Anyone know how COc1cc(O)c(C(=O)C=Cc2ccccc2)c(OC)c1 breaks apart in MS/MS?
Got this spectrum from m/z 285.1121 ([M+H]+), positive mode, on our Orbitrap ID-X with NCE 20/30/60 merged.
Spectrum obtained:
+++, over 30% | 285.112 [C17H17O4+], 181.050 [C9H9O4+]
++, 5 to 30% | 166.026 [C8H6O4+], 138.031 [C7H6O3+], 131.049 [C9H7O+], 103.054 [C8H7+], 95.049 [C6H7O+]
+, up to 5% | 125.060 [C7H9O2+]
